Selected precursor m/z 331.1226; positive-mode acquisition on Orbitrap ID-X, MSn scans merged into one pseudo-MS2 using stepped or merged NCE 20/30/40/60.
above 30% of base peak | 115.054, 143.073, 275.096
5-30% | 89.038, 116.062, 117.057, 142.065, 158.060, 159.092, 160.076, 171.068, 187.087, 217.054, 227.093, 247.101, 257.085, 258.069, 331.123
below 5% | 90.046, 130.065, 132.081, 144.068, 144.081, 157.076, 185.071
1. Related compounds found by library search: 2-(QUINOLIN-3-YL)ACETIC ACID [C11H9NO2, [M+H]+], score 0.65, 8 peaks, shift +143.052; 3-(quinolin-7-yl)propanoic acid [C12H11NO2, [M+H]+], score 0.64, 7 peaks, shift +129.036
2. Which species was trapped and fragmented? [M+H]+
3. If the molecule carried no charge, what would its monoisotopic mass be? 330.1150
4. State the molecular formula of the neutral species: C16H18N4O2S
5. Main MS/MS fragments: 275.096 C13H15N4OS+; 258.069 C13H12N3OS+; 227.093 C12H11N4O+; 217.054 C10H9N4S+; 160.076 C10H10NO+; 143.073 C10H9N+; 142.065 C10H8N+; 115.054 C9H7+
6. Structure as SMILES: CCC(=O)N1c2ccccc2-c2nnc(SC)nc2OC1CC
